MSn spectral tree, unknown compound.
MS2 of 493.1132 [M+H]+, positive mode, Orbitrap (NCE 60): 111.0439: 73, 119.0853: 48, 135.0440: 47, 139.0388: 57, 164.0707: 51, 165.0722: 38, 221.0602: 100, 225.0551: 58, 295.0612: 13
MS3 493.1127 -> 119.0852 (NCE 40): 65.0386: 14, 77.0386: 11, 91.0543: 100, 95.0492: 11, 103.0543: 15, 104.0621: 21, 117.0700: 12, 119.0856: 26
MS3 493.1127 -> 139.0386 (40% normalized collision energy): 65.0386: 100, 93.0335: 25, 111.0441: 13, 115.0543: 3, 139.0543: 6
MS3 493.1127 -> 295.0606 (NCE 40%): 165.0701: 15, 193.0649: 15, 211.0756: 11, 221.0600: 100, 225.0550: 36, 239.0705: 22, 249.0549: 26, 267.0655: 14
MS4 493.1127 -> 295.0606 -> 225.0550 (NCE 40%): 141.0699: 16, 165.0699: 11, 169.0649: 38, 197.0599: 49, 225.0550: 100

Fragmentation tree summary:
C26H21O10+ -(C9H10O5)-> C17H11O5+ -(C3H2O2)-> C14H9O3+
1. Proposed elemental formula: C26H20O10
2. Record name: Salvianolic acid C
3. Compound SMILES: O=C(C=Cc1ccc(O)c2oc(-c3ccc(O)c(O)c3)cc12)OC(Cc1ccc(O)c(O)c1)C(=O)O
4. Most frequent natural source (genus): Salvia
